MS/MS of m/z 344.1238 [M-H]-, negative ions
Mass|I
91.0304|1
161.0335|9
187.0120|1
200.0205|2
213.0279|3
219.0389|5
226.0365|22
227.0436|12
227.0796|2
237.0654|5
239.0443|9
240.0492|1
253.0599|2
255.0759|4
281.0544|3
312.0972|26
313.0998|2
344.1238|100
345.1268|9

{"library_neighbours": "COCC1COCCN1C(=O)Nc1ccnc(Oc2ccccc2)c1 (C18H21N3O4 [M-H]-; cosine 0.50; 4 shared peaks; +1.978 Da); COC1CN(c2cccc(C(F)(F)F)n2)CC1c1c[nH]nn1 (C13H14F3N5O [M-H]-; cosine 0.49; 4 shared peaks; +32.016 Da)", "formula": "C15H18F3N3O3", "neutral_losses": "CH4O (methanol) to 312.0972", "smiles": "O(C)C(=O)c1ccc(C(F)(F)F)nc1NC1CCCC1C(=O)NC", "instrument": "Bruker timsTOF Pro 2", "collision_energy": "20/40/60 eV combined", "ccs": "174.8"}
